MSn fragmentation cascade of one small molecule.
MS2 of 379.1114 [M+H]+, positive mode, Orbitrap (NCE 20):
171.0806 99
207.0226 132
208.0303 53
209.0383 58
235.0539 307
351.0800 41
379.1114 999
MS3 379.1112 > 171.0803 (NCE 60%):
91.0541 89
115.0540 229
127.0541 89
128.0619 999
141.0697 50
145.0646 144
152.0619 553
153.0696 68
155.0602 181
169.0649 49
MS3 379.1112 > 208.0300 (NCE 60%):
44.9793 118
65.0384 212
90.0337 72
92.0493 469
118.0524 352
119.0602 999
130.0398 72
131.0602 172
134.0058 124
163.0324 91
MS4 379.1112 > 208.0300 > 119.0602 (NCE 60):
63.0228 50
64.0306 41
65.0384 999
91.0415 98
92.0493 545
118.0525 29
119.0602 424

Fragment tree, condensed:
C21H19N2O3S+ -(C9H8N2O2S)-> C12H11O+
C21H19N2O3S+ -(C12H11O)-> C9H8N2O2S+ -(C2HO2S)-> C7H7N2+
- Which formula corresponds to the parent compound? C21H18N2O3S
- SMILES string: O=C(O)Cn1c(SCCOc2cccc3ccccc23)nc2ccccc21
